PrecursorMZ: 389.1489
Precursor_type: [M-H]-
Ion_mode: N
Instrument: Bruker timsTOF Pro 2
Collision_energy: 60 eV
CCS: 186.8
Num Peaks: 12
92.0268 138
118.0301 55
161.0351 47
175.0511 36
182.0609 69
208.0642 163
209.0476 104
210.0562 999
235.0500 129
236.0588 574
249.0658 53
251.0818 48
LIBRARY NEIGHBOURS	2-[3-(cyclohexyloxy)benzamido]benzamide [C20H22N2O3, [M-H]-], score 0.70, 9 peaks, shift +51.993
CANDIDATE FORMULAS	C15H23FN4O7 (+2.8 ppm), C23H22N2O4 (-4.6 ppm), C21H27FN2S2 (-9.7 ppm); 123 CHNOPSFCl formulas within 10 ppm
FORMULA	C23H22N2O4
SMILES	C(CNC(=O)c1ccccc1NC(=O)c1ccc(OC)cc1)c1ccc(O)cc1
